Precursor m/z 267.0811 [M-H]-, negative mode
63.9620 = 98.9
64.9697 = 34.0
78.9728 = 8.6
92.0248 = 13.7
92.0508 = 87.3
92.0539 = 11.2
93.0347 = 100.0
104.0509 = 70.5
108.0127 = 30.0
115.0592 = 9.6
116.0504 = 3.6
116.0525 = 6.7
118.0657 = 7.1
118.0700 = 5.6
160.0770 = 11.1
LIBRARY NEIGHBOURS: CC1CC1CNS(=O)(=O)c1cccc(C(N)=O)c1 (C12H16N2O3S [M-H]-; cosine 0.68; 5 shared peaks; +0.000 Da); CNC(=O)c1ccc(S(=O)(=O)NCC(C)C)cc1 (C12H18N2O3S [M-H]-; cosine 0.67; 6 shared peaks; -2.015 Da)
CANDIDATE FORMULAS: C12H16N2O3S (+0.8 ppm), C11H18ClFO4 (+2.3 ppm), C7H11F3N6O2 (-4.4 ppm); 30 CHNOPSFCl formulas within 10 ppm
FORMULA: C12H16N2O3S
FRAGMENTS: 108.0127 C2H6NO2S-, 104.0509 C7H6N-, 92.0508 C6H6N-, 64.9697 HO2S-, 63.9620 O2S-
NAME: N-cyclopropyl-4-(ethylsulfamoyl)benzamide
SMILES: N(CC)S(=O)(=O)c1ccc(C(=O)NC2CC2)cc1
INSTRUMENT: Bruker timsTOF Pro 2
COLLISION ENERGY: 60 eV
CCS: 168.1
